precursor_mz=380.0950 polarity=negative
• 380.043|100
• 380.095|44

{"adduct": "[M+Cl]-", "candidate_formulas": "C13H23ClF3N3S (+0.8 ppm), C10H18F3N5O5 (-1.2 ppm), C11H20ClN9S (+1.5 ppm), C24H15N3 (-2.9 ppm), C18H20ClN3O2 (+3.5 ppm); 29 CHNOPSFCl formulas within 5 ppm", "formula": "C18H20ClN3O2", "instrument": "Orbitrap ID-X", "collision_energy": "NCE 15/20/60 merged"}
